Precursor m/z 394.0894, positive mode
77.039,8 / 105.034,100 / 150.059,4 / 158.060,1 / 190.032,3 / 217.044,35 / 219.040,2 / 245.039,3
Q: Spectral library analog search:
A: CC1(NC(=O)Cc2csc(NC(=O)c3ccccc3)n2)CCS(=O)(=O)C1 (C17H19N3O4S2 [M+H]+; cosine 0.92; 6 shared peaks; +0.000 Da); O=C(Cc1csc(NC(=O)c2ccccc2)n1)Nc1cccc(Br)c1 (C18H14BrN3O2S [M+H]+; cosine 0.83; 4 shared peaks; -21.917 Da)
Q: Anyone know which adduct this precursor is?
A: [M+H]+
Q: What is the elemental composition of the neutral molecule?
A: C17H19N3O4S2
Q: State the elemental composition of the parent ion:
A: C17H20N3O4S2+
Q: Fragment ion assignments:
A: 245.039 C12H9N2O2S+; 217.044 C11H9N2OS+; 190.032 C10H8NOS+; 150.059 C5H12NO2S+; 105.034 C7H5O+; 77.039 C6H5+
Q: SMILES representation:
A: CN(C(=O)Cc1csc(NC(=O)c2ccccc2)n1)C1CCS(=O)(=O)C1
Q: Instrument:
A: Bruker timsTOF Pro 2
Q: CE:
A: 40 eV
Q: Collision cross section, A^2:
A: 185.1
